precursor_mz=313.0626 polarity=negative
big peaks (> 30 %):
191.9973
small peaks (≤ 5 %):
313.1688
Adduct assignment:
[M+Cl]-
Molecular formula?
C13H15ClN4O
Ion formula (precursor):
C13H15Cl2N4O-
Write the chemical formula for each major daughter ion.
191.9973 C8H3ClN3O-
Enter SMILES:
CN(CC1CC1)C(=O)Nc1ccc(Cl)c2cn[nH]c12
Instrument:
Orbitrap ID-X
CE:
20% (normalized)
